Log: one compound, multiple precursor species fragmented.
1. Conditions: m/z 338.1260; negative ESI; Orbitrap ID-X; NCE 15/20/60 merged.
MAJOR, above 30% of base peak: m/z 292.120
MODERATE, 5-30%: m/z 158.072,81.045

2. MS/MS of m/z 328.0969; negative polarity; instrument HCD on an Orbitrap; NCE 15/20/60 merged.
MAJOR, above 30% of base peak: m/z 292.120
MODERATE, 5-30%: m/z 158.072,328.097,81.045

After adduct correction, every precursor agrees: 293.1278 from 338.1260 as [M+HCOO]-, 293.1275 from 328.0969 as [M+Cl]-.
Identify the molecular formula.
C16H15N5O
Which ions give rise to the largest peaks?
from the [M+HCOO]- precursor, 292.120 C16H14N5O-, 158.072 C9H8N3-, 81.045 C4H5N2-
Suggested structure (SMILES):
Cc1nccn1-c1ccc(CNC(=O)c2cccnc2)cn1
